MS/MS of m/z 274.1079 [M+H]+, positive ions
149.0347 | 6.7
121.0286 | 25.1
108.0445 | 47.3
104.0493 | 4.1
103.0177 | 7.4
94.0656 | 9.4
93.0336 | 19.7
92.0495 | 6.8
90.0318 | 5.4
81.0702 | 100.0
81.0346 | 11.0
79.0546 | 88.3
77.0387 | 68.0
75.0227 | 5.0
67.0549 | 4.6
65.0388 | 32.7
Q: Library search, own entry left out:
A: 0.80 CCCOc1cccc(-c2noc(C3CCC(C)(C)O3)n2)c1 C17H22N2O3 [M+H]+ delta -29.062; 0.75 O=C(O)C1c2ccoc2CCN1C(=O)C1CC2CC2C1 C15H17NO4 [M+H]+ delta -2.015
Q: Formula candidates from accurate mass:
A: C15H15NO4 (+1.9 ppm), C13H12FN5O (-7.2 ppm), C6H14F3N7S (+8.3 ppm), C15H16ClN3 (-9.7 ppm), C9H20ClNO6 (+9.9 ppm); 25 CHNOPSFCl formulas within 10 ppm
Q: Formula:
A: C15H15NO4
Q: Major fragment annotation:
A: 121.0286 C7H5O2+; 108.0445 C6H6NO+; 93.0336 C6H5O+; 81.0702 C6H9+; 81.0346 C5H5O+; 79.0546 C6H7+; 77.0387 C6H5+; 65.0388 C5H5+
Q: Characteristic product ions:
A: 77.0387 = phenyl
Q: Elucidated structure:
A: O=C(O)c1ccc(N2C(=O)C3CCCCC3C2=O)cc1
Q: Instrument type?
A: Bruker timsTOF Pro 2
Q: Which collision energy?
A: 60 eV
Q: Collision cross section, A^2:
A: 163.3
